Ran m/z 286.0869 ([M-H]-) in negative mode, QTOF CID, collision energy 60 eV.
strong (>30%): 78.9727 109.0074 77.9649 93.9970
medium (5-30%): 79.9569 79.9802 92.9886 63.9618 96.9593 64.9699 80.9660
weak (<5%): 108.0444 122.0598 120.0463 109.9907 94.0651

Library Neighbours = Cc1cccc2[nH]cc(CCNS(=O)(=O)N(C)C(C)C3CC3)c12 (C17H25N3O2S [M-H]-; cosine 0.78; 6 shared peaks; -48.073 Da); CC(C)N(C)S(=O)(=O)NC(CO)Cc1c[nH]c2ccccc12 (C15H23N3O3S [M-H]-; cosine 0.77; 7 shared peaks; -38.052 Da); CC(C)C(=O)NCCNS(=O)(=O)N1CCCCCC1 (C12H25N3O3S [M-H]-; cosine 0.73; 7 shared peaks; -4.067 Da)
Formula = C11H17N3O4S
Smiles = CC1C2CN(S(=O)(=O)N(C)CCC#N)C1(C(=O)O)C2
